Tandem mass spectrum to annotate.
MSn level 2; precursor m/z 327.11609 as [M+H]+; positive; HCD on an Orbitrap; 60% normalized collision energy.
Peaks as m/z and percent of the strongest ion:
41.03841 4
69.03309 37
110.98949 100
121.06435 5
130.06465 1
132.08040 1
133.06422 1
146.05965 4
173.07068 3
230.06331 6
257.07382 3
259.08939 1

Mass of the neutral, [M+H]+ basis: 327.11609 - 1.0073 = 326.1088 Da
Neutral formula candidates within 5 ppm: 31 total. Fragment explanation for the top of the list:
C18H18N2O2S -0.3 ppm, 100%
C8H16F2N8O2S +1.0 ppm, 100%
C11H15FN8OS +4.5 ppm, 100%
Equal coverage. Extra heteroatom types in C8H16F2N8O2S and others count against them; C18H18N2O2S stands (-0.3 ppm, RDBE 11).
Fragment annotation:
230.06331 C13H12NOS+, loss of C5H7NO
173.07068 C10H9N2O+, loss of C8H10OS
146.05965 C9H8NO+, loss of C9H11NOS
110.98949 C5H3OS+, loss of C13H16N2O
69.03309 C4H5O+, loss of C14H14N2OS
41.03841 C3H5+, loss of C15H14N2O2S
Assign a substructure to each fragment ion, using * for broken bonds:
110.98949 *C(=O)c1cccs1
69.03309 *C(=O)C1CC1
Structure: O=C(Nc1ccc2c(c1)CN(C(=O)C1CC1)CC2)c1cccs1 (C18H18N2O2S).
